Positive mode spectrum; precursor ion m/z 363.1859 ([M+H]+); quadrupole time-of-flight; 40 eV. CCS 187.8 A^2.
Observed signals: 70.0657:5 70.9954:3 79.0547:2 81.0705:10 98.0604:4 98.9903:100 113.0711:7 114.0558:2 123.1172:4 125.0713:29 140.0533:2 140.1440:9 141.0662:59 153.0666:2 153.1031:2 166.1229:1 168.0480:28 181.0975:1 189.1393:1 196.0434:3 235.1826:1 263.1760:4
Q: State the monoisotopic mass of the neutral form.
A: 362.1776
Q: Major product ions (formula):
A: 141.0662 C6H9N2O2+, 140.1440 C9H18N+, 125.0713 C6H9N2O+, 123.1172 C9H15+, 113.0711 C5H9N2O+, 98.0604 C5H8NO+, 81.0705 C6H9+, 70.0657 C4H8N+
Q: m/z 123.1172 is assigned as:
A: C9H15+
Q: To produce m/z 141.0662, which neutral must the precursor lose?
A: C12H18N2S
Q: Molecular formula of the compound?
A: C18H26N4O2S
Q: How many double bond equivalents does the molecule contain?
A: 8
Q: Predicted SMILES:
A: Cc1nnsc1C(=O)N1CCCC1C(=O)N1CCCC1C1CCCC1
Q: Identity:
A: 5-[(2S)-2-(2-cyclopentylpyrrolidine-1-carbonyl)pyrrolidine-1-carbonyl]-4-methyl-1,2,3-thiadiazole
